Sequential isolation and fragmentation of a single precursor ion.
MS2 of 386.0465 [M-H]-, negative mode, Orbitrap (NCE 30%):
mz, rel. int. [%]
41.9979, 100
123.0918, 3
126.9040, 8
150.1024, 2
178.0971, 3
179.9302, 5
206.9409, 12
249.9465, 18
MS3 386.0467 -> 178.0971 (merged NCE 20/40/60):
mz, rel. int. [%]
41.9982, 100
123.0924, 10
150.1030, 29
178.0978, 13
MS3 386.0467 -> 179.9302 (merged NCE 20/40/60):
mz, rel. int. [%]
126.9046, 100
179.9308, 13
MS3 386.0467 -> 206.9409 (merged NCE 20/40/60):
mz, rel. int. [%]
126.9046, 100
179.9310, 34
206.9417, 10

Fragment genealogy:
C13H17IN5O- -(C9H13N3O)-> C4H4IN2-
formula	C13H18IN5O
smiles	Cn1ncc(I)c1C(=O)NCc1cc(C(C)(C)C)n[nH]1
